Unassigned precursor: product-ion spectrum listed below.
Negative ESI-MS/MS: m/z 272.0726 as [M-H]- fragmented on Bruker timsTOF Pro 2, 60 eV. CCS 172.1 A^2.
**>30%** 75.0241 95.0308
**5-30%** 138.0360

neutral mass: 273.0801
precursor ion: C15H11FNO3-
fragments: 138.0360 C7H5FNO-; 95.0308 C6H4F-; 75.0241 C6H3-
formula: C15H12FNO3
rdbe: 10
groups: carboxylic acid; amide; benzene ring; aryl fluoride
smiles: O=C(O)c1cccc(CNC(=O)c2cccc(F)c2)c1
